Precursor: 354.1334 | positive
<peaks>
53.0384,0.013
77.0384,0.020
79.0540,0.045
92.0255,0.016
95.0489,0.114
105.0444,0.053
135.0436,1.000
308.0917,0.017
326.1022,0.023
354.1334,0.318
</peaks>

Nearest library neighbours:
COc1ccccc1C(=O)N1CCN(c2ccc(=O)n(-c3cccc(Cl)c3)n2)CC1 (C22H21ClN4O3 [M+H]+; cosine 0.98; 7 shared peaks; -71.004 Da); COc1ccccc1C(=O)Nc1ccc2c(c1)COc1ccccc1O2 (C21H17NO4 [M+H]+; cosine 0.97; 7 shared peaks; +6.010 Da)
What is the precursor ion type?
[M+H]+
Neutral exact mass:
353.1263
Neutral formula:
C20H19NO5
Which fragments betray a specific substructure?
135.0436 = methylenedioxybenzyl or methoxybenzoyl, 77.0384 = phenyl
What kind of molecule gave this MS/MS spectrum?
Organoheterocyclic compounds / Benzofurans
Structural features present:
ester; amide; methoxy; benzene ring; furan
Structure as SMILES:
CCOC(=O)c1oc2cc(NC(=O)c3ccccc3OC)ccc2c1C
Which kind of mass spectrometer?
Orbitrap ID-X
CE:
merged NCE 20/30/60
